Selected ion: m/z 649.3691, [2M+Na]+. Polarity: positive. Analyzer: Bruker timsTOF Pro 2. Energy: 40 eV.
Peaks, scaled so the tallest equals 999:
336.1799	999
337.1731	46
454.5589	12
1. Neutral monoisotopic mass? 313.1903
2. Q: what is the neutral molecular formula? C17H23N5O
3. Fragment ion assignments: 336.1799 C17H23N5NaO+
